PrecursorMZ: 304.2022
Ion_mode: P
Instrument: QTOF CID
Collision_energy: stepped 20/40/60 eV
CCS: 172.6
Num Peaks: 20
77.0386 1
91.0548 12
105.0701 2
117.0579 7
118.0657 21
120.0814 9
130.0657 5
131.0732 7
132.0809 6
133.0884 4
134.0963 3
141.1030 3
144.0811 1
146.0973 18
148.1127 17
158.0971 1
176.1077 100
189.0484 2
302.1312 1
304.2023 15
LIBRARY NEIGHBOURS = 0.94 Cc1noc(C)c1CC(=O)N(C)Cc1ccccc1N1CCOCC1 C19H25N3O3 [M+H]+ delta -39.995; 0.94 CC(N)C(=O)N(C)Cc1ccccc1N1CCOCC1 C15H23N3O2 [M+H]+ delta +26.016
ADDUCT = [M+H]+
CANDIDATE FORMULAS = C17H25N3O2 (+0.8 ppm), C12H26ClN7 (+3.6 ppm), C10H22FN9O (+5.9 ppm); 10 CHNOPSFCl formulas within 10 ppm
FORMULA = C17H25N3O2
DIAGNOSTIC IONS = 91.0548 = benzyl/tropylium
RDBE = 7
GROUPS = aniline nitrogen; urea; benzene ring; morpholine
SMILES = CN(Cc1ccccc1N1CCOCC1)C(=O)NCC1CC1
